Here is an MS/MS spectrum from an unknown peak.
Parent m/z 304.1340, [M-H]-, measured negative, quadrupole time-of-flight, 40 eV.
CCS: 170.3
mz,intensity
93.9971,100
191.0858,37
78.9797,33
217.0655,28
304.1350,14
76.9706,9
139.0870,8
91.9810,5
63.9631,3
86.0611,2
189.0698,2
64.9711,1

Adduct [M-H]- -> M = 304.1340 + 1.0073 = 305.1413 Da
Entry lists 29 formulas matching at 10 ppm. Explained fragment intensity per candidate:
C10H17F2N7O2 +0.3 ppm, 78%
C12H23N3O4S +1.1 ppm, 85%
C11H21FN5O2P -1.4 ppm, 80%
C13H24NO5P +6.8 ppm, 76%
The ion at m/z 76.9706 discriminates the candidates: C12H23N3O4S gives CHO2S-, while C11H21FN5O2P offers no subformula.
The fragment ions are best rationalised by C12H23N3O4S (delta +1.1 ppm, RDBE 3).
Subformula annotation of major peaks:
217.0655 C8H13N2O3S-, loss of morpholine (C4H9NO)
191.0858 C7H15N2O2S-, loss of C5H7NO2
139.0870 C7H11N2O-, loss of C5H11NO3S
93.9971 CH4NO2S-, loss of C11H18N2O2
91.9810 CH2NO2S-, loss of C11H20N2O2
76.9706 CHO2S-, loss of C11H21N3O2
63.9631 O2S-, loss of C12H22N3O2
Final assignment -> N-{[1-(morpholine-4-carbonyl)piperidin-2-yl]methyl}methanesulfonamide, C12H23N3O4S, CS(=O)(=O)NCC1CCCCN1C(=O)N1CCOCC1
